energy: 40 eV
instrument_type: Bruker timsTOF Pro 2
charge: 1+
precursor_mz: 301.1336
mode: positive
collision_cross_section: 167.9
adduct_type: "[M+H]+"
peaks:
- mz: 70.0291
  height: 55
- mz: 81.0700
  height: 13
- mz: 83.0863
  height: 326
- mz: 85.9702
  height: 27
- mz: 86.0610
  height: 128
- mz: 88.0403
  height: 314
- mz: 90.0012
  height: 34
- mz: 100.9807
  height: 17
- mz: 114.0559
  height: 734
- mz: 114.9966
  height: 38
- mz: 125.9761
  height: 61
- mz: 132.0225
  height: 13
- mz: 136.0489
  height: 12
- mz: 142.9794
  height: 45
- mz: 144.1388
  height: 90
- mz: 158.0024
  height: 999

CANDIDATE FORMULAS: C12H20N4O3S (+2.4 ppm), C19H21ClO (-5.9 ppm), C12H20F4N2S (-6.7 ppm); 37 CHNOPSFCl formulas within 10 ppm
FORMULA: C12H20N4O3S
RDBE: 5
SMILES: COc1nnc(NC(=O)N2CCOCC2CC(C)C)s1
